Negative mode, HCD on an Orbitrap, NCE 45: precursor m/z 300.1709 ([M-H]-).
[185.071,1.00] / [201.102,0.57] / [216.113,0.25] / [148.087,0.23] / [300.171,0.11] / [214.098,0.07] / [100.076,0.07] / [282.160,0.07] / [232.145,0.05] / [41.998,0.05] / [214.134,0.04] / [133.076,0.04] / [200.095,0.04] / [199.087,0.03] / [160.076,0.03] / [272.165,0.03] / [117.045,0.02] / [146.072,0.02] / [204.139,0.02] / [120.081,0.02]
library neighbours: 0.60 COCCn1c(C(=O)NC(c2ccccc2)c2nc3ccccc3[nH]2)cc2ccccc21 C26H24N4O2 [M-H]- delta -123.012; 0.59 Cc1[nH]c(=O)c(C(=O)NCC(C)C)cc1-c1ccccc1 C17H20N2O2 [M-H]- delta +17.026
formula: C17H23N3O2
fragments: 216.113 C12H14N3O-, 201.102 C12H13N2O-, 185.071 C11H9N2O-
diagnostic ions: 41.998 = cyanate
smiles: C(C)CCC(=O)NN=C(C)c1cccc(NC(=O)C2CC2)c1
